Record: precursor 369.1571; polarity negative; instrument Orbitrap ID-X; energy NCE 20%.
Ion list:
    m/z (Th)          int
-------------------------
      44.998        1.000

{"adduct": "[M+HCOO]-", "formula": "C18H20N4O2", "smiles": "COc1cc(CNn2cnnc2)ccc1OCCc1ccccc1"}
